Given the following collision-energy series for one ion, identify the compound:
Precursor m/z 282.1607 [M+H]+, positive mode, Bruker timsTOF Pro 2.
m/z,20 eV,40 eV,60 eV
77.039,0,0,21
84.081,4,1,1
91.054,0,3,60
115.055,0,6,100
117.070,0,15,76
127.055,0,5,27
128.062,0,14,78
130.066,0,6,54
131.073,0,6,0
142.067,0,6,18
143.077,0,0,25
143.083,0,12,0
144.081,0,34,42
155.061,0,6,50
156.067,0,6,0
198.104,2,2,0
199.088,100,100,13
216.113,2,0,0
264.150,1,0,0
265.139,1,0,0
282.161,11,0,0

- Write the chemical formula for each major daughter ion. 199.088 C12H11N2O+; 155.061 C10H7N2+; 142.067 C10H8N+; 91.054 C7H7+; 77.039 C6H5+
- Composition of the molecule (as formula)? C17H19N3O
- Inferred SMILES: Cc1ccc(-c2cc(C(=O)N3CC4(CC4)C3)n[nH]2)c(C)c1
